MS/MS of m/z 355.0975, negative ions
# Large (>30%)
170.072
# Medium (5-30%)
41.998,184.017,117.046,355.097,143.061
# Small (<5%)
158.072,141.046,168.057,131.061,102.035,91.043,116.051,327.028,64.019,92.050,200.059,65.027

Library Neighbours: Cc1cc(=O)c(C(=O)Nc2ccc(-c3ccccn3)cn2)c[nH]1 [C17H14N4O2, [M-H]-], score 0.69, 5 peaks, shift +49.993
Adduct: [M-H]-
Neutral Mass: 356.1040
Candidate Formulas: C11H17ClN10S (+0.2 ppm), C8H17F5N6O2S (-1.7 ppm), C18H17ClN4O2 (+2.2 ppm), C18H19F3O2S (-2.8 ppm); 56 CHNOPSFCl formulas within 5 ppm
Formula: C18H17ClN4O2
Smiles: COc1cc(Cl)cc(C(=O)NCCc2cnn(-c3ccccc3)n2)c1
Instrument: Orbitrap ID-X, MSn scans merged into one pseudo-MS2
Collision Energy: NCE 20/30/40/60 merged
